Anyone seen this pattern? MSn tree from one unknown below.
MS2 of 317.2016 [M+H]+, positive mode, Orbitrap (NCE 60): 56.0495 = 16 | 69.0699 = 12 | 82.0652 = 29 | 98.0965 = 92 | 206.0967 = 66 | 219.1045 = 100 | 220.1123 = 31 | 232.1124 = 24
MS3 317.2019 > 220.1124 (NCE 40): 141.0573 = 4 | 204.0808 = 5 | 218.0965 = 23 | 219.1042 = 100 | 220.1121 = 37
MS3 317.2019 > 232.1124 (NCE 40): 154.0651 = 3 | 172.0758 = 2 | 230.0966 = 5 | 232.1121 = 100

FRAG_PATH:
C22H25N2+ -(C6H11N)-> C16H14N+
C22H25N2+ -(C5H11N)-> C17H14N+
formula	C22H24N2
class	Quinolines and derivatives / Phenylquinolines
name	Pipequaline
smiles	c1ccc(-c2cc(CCC3CCNCC3)c3ccccc3n2)cc1
